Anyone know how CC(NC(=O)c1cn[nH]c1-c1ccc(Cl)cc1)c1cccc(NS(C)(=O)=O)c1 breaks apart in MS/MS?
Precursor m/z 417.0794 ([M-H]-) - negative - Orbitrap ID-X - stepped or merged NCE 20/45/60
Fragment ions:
417.0793:100 C19H18ClN4O3S-
177.0220:76
196.0433:40 C9H10NO2S-
302.1173:34 C18H14N4O-
338.0942:23 C18H15ClN4O-
176.0142:13
243.0961:12
204.0091:9
117.0581:9 C8H7N-
148.0080:9
339.1020:8 C18H16ClN4O-
76.9698:8 CHO2S-
126.9951:7
118.0658:7 C8H8N-
242.0927:6
239.0489:5 C10H11N2O3S-
41.9981:5 CNO-
301.1097:4 C18H13N4O-
78.9854:3 CH3O2S-
